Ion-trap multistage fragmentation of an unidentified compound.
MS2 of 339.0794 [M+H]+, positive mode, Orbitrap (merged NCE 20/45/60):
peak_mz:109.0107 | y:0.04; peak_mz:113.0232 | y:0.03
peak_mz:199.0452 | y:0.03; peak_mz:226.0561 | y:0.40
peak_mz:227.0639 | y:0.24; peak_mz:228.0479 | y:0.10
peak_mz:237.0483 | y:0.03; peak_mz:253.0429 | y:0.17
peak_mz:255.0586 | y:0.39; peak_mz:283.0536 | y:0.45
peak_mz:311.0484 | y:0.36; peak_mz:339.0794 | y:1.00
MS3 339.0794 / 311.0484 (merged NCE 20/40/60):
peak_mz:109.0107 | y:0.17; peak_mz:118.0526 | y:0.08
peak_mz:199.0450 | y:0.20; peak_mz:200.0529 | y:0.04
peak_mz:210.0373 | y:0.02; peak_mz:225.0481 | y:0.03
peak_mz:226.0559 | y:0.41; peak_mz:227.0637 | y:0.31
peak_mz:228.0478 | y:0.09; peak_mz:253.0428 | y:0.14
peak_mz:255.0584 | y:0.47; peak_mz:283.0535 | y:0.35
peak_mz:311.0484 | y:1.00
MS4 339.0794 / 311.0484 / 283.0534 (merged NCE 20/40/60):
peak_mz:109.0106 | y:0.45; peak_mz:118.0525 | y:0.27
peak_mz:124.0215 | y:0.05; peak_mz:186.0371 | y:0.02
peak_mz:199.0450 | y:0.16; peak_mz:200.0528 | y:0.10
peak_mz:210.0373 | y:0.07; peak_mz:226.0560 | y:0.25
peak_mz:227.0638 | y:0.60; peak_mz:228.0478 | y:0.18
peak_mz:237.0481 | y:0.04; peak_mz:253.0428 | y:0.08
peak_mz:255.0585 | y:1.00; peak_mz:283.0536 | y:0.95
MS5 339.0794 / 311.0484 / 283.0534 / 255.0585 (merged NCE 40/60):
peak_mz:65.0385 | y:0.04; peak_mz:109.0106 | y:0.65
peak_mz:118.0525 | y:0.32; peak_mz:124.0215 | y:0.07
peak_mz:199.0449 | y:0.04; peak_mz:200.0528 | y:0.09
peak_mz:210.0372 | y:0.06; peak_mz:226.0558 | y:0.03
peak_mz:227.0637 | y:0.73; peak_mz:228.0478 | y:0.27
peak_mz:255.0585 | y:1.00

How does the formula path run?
C18H15N2O3S+, minus C2H4 gives C16H11N2O3S+, minus CO gives C15H11N2O2S+, minus CO gives C14H11N2OS+
Q: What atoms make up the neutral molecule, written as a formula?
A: C18H14N2O3S
Q: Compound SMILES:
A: O=C(Nc1ccc(-c2nc3ccccc3s2)cc1)C1=COCCO1
